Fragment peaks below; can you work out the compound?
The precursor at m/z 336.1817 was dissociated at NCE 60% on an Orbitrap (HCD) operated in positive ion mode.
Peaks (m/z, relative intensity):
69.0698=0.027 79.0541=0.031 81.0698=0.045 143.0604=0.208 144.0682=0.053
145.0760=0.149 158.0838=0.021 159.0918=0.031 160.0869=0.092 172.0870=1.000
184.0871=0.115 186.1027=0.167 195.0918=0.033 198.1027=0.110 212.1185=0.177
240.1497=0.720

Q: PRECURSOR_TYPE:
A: [M+H]+
Q: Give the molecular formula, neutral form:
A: C19H21N5O
Q: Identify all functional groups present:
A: aniline nitrogen; benzene ring; piperidine
Q: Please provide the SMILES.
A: Cc1nnc(N2CCC(COc3cnccn3)CC2)c2ccccc12
